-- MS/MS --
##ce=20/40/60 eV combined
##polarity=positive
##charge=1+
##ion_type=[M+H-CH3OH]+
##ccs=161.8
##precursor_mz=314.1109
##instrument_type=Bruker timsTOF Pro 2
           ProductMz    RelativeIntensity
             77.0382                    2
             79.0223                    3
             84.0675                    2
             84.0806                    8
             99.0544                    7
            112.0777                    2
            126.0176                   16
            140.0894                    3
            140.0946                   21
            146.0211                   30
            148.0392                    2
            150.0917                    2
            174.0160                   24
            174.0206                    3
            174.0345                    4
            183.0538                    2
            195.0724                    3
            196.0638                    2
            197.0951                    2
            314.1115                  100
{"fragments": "174.0160 C7H3F3NO+, 146.0211 C6H3F3N+, 140.0946 C7H12N2O+", "formula": "C15H18F3N3O3", "rdbe": "7", "groups": "amide; lactam; methoxy; pyridine; trifluoromethyl", "smiles": "COCCN1CCCN(C(=O)c2ccncc2C(F)(F)F)CC1=O"}
